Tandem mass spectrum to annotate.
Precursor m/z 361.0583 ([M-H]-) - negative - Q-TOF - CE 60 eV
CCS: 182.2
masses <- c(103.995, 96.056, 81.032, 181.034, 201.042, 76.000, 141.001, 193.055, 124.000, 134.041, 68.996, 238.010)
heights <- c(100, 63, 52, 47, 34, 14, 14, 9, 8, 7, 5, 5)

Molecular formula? C13H13F3N4O3S. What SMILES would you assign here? Cn1ccc(NS(=O)(=O)c2cccc(C(=O)NCC(F)(F)F)c2)n1. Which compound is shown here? 3-[(1-methyl-1H-pyrazol-3-yl)sulfamoyl]-N-(2,2,2-trifluoroethyl)benzamide.
